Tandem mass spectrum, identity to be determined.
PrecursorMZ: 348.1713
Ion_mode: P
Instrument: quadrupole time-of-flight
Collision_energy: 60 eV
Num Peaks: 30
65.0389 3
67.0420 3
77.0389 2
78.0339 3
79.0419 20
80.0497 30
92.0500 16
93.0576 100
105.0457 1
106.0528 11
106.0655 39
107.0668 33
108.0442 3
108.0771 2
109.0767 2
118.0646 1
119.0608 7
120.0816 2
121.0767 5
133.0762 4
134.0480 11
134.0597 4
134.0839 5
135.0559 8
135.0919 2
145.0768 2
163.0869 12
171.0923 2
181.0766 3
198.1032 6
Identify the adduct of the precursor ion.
[M+H]+
Write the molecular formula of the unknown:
C21H21N3O2
Structural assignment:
CC(Oc1ccccc1)C(=O)N(Cc1ccncc1)Cc1cccnc1
Identified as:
2-phenoxy-N-[(pyridin-3-yl)methyl]-N-[(pyridin-4-yl)methyl]propanamide
